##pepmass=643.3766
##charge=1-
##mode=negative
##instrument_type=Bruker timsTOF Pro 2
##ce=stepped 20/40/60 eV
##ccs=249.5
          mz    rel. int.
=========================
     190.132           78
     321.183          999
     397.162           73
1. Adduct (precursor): [2M-H]-
2. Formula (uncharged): C18H22N6
3. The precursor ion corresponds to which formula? C36H43N12-
4. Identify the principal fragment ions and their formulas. 321.183 C18H21N6-
5. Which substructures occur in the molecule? nitrile, pyridine, pyrrolidine
6. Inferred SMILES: CC(C)c1n[nH]c(C2CN(c3ncccc3C#N)CC2C2CC2)n1
